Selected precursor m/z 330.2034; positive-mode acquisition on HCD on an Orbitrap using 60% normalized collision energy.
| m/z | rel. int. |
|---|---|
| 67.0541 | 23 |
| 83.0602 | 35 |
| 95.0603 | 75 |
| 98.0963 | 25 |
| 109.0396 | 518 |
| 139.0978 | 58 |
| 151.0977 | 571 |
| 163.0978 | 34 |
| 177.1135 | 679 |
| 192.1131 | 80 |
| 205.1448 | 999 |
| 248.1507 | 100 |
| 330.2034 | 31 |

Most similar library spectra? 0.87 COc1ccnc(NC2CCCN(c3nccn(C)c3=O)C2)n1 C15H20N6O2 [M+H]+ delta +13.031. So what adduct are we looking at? [M+H]+. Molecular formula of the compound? C16H23N7O. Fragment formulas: 248.1507 C12H18N5O+, 205.1448 C11H17N4+, 177.1135 C9H13N4+, 151.0977 C7H11N4+, 109.0396 C5H5N2O+. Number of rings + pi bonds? 9. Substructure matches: amide; piperidine; pyrazole; pyrimidine. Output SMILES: CN(C)c1cc(N2CCCC(NC(=O)c3ccnn3C)C2)ncn1. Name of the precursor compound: N-{1-[6-(DIMETHYLAMINO)PYRIMIDIN-4-YL]PIPERIDIN-3-YL}-1-METHYL-1H-PYRAZOLE-5-CARBOXAMIDE.
